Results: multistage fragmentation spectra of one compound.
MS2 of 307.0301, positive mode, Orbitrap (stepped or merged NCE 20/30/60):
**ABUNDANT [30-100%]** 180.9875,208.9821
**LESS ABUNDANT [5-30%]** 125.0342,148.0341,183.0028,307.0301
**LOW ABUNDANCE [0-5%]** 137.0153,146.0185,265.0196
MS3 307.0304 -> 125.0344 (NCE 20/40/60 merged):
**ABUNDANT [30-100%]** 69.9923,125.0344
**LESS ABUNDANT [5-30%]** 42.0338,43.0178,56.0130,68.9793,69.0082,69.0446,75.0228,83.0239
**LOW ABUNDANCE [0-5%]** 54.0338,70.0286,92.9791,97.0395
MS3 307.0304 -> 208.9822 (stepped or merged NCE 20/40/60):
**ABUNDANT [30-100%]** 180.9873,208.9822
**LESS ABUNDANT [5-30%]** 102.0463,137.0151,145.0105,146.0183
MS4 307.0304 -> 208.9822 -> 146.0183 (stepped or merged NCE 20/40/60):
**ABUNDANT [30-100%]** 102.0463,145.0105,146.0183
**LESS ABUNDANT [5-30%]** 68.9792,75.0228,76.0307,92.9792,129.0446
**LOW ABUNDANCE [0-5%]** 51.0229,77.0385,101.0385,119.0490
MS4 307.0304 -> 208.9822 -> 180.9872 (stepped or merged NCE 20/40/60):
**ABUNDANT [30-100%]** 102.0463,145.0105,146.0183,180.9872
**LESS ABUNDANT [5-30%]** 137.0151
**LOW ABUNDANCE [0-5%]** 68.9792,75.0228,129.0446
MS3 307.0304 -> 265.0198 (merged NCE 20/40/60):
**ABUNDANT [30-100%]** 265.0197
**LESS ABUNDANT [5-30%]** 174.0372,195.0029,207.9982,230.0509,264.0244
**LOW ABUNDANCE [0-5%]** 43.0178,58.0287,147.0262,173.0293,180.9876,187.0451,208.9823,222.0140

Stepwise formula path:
C14H12ClN2O2S+ -(C9H7ClS)-> C5H5N2O2+
C14H12ClN2O2S+ -(C4H6N2O)-> C10H6ClOS+ -(CClO)-> C9H6S+
C14H12ClN2O2S+ -(C4H6N2O)-> C10H6ClOS+ -(CO)-> C9H6ClS+
C14H12ClN2O2S+ -(C2H2O)-> C12H10ClN2OS+
1. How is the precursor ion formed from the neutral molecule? [M+H]+
2. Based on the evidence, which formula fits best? C14H11ClN2O2S
3. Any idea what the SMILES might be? Cc1ccc2c(Cl)c(C(=O)Nc3cc(C)on3)sc2c1
